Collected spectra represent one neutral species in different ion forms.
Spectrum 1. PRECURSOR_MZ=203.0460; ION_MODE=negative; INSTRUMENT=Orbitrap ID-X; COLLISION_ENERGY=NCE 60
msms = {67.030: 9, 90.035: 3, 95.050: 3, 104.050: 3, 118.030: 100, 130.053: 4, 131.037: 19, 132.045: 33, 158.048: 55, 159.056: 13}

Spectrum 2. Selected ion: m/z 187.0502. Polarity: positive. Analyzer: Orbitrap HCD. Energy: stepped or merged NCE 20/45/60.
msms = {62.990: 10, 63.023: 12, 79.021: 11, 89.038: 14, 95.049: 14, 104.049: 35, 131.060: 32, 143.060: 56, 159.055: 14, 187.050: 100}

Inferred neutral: 204.0533 from 203.0460 as [M-H]-, 204.0535 from 187.0502 as [M+H-H2O]+
{"formula": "C10H8N2O3", "fragments": "from the [M+H-H2O]+ precursor, 159.055 C9H7N2O+, 143.060 C9H7N2+, 131.060 C8H7N2+, 95.049 C6H7O+, 63.023 C5H3+", "smiles": "O=C(O)c1cc(-n2ccnc2)ccc1O"}
